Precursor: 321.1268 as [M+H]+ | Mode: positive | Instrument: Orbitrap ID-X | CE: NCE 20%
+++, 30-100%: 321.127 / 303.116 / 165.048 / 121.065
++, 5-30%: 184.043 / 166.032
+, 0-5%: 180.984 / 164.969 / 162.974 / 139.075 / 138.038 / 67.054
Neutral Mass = 320.1195
Precursor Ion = C16H21N2O3S+
Fragments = 303.116 C16H19N2O2S+, 166.032 C8H8NOS+, 165.048 C8H9N2S+, 139.075 C8H11O2+, 121.065 C8H9O+
Neutral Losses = H2O (water) to 303.116
Formula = C16H20N2O3S
Rdbe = 8
Groups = carboxylic acid, amide, thiazole
Smiles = O=C(Cc1csc(C2CC2)n1)NC1C2CCC(C2)C1C(=O)O
